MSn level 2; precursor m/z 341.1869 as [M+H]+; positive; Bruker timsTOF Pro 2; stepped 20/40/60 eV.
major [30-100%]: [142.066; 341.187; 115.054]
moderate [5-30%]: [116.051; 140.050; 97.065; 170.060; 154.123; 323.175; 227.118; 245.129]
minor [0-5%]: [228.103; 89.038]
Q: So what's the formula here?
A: C20H24N2O3
Q: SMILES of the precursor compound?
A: CC1CN(C(=O)C2(c3ccc(C#N)cc3)CC2)CC2(CCOCC2)O1
